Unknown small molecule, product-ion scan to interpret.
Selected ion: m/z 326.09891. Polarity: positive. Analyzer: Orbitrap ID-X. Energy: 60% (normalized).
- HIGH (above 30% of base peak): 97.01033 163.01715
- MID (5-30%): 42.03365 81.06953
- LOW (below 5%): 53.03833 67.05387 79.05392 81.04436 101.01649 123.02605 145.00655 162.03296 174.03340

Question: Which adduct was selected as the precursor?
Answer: [M+H]+
Question: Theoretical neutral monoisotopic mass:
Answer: 325.0919
Question: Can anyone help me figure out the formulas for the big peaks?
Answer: 97.01033 C5H5S+; 81.06953 C6H9+
Question: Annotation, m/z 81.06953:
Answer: C6H9+
Question: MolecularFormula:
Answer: C14H19N3O2S2
Question: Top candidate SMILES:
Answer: Cn1cnc(S(=O)(=O)NCC2(c3cccs3)CCCC2)c1
